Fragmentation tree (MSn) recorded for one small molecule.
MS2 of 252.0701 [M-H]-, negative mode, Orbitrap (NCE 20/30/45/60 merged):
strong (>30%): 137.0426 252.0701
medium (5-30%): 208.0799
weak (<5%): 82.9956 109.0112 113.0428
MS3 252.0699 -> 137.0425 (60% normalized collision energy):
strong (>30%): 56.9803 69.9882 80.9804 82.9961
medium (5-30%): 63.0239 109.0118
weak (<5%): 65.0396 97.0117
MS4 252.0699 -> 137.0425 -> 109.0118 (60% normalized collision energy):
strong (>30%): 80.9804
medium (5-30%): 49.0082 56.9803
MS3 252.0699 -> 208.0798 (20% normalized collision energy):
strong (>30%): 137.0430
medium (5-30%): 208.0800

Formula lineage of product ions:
C12H14NO3S- -(C4H5NO3)-> C8H9S- -(C2H4)-> C6H5S-
C12H14NO3S- -(CO2)-> C11H14NOS-
Write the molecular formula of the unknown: C12H15NO3S. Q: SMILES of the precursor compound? CC(NC(=O)c1csc2c1CCCC2)C(=O)O.
